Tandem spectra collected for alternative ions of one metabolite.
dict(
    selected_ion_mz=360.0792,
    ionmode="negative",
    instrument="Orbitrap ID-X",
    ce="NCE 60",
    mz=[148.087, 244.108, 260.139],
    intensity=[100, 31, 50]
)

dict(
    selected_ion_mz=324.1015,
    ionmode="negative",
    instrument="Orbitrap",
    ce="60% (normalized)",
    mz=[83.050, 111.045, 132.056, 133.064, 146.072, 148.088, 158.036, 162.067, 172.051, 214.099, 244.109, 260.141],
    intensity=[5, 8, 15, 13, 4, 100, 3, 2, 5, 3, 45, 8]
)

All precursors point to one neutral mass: 325.1098 from 360.0792 as [M+Cl]-; 325.1088 from 324.1015 as [M-H]-.
- Formula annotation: C14H19N3O4S
- Annotated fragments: from the [M+Cl]- precursor, 260.139 C14H18N3O2-
- Suggested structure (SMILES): CN1c2ccc(NC(=O)C3CCOCC3)cc2N(C)S1(=O)=O
